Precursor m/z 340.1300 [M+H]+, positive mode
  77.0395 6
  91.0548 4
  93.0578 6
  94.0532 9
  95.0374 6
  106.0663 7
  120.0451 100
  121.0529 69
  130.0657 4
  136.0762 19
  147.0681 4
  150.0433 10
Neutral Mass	339.1219
Formula	C18H17N3O4
Fragments	136.0762 C8H10NO+, 121.0529 C7H7NO+, 120.0451 C7H6NO+
Diagnostic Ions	77.0395 = phenyl
Rdbe	12
Groups	lactam; methoxy; aniline nitrogen; benzene ring
Smiles	COc1ccccc1N1CCC(Nc2ccc3oc(=O)[nH]c3c2)C1=O
Instrument	Bruker timsTOF Pro 2
Collision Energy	60 eV
Ccs	184.9
